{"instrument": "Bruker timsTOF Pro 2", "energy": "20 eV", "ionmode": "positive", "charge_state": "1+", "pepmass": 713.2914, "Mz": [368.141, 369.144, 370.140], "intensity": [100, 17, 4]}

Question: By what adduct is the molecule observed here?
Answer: [2M+Na]+
Question: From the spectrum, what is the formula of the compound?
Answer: C18H23N3O2S
